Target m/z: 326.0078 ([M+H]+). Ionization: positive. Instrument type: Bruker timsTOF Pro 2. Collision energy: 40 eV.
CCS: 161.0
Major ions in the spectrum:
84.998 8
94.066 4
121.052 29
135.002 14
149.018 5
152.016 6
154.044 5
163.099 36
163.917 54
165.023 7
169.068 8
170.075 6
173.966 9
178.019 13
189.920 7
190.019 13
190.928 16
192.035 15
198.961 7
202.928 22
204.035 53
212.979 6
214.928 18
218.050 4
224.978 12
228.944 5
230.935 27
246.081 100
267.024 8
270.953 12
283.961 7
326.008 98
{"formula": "C11H12BrN5S", "groups": "pyrimidine, aryl bromide", "smiles": "Brc1cncnc1Sc1nnc2n1CCCCC2", "name": "5-bromo-4-{5H,6H,7H,8H,9H-[1,2,4]triazolo[4,3-a]azepin-3-ylsulfanyl}pyrimidine"}
